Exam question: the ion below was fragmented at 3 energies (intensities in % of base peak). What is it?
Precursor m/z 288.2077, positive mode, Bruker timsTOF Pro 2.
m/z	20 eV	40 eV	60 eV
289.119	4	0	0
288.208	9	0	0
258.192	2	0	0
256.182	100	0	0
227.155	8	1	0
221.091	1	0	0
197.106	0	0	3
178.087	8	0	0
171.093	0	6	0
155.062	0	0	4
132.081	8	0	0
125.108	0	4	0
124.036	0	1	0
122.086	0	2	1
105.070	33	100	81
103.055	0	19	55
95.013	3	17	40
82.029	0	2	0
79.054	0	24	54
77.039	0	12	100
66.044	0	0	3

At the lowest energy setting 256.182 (C16H22N3+) is the base peak; at the highest, 77.039 (C6H5+) is.
{"adduct": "[M+H]+", "fragments": "256.182 C16H22N3+, 105.070 C8H9+, 103.055 C8H7+, 79.054 C6H7+, 77.039 C6H5+", "formula": "C17H25N3O", "smiles": "COCc1cccc(CNCc2c[nH]nc2C(C)(C)C)c1", "name": "[(3-tert-butyl-1H-pyrazol-4-yl)methyl]({[3-(methoxymethyl)phenyl]methyl})amine"}
